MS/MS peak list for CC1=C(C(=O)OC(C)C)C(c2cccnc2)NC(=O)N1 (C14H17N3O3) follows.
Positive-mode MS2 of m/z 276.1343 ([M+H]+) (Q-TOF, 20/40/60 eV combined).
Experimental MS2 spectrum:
> 30 %: 276.1349 / 234.0887 / 80.0502
5–30 %: 155.0462 / 147.0925 / 137.0354 / 130.0659
≤ 5 %: 132.0689
